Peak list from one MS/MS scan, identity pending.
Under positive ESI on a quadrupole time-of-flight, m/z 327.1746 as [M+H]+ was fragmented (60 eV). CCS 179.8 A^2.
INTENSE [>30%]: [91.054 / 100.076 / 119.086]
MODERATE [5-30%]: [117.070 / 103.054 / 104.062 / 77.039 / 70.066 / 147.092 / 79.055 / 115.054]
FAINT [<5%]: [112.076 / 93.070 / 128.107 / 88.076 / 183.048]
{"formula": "C16H26N2O3S", "smiles": "CC(C)c1ccc(S(=O)(=O)NCCCN2CCOCC2)cc1"}
